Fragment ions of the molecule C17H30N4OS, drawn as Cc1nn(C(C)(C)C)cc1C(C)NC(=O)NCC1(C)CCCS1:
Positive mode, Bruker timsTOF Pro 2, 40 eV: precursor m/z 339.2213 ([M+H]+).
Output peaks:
109.077:100 (C6H9N2+) | 115.058:41 (C6H11S+) | 83.061:11 (C4H7N2+) | 158.064:4 (C7H12NOS+) | 81.071:3 (C6H9+)
Ion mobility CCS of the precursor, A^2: 188.1
